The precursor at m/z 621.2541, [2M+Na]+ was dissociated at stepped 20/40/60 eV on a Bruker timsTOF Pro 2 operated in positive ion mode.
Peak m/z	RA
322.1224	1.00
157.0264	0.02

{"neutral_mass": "299.1322", "formula": "C18H18FNO2", "smiles": "O=C(Cc1ccccc1O)N1CCC(c2cccc(F)c2)C1"}
